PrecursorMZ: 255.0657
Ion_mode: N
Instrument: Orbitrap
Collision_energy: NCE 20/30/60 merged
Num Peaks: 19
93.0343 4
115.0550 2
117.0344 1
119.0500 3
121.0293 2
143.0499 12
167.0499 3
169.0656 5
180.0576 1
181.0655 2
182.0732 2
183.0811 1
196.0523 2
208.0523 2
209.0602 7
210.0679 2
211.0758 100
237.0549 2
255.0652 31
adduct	[M-H]-
formula	C15H12O4
precursor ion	C15H11O4-
fragments	211.0758 C14H11O2-, 209.0602 C14H9O2-, 93.0343 C6H5O-
groups	lactone; phenol; benzene ring
smiles	O=C1OC(c2ccc(O)cc2)Cc2cccc(O)c21
name	Hydrangenol
